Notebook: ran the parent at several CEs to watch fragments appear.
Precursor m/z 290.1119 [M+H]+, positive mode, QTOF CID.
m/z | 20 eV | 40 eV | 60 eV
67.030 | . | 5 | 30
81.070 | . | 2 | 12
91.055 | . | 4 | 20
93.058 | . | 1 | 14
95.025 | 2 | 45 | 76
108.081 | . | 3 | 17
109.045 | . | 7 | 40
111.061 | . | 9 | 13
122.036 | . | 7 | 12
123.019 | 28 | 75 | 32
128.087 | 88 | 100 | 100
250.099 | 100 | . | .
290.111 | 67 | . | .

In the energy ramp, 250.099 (C12H13FN3O2+) starts as the base peak and 128.087 (C7H11FN+) ends as it.
1. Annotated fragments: 250.099 C12H13FN3O2+; 128.087 C7H11FN+; 123.019 C5H3N2O2+; 108.081 C7H10N+; 93.058 C6H7N+; 81.070 C6H9+
2. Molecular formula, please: C12H14F3N3O2
3. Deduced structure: c1(C(=O)N2CCC(C(F)(F)F)C2(C)C)ccc(=O)[nH]n1
